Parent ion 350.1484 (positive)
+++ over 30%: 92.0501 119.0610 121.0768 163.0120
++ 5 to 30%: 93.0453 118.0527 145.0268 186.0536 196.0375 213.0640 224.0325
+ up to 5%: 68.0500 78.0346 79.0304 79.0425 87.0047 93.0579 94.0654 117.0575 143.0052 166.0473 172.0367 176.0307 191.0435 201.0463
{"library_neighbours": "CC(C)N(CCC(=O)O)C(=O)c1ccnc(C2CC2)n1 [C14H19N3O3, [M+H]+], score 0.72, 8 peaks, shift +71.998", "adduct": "[M+H]+", "neutral_mass": "349.1402", "candidate_formulas": "C18H18F3N3O (+2.7 ppm), C18H21F2N3S (-3.7 ppm), C11H21FN7O3P (-4.7 ppm), C10H20ClN9O3 (+9.6 ppm); 62 CHNOPSFCl formulas within 10 ppm", "formula": "C18H18F3N3O", "smiles": "CC(C)N(C(=O)c1ccnc(C2CC2)n1)c1cccc(C(F)(F)F)c1", "instrument": "Bruker timsTOF Pro 2", "collision_energy": "60 eV", "ccs": "177.6"}
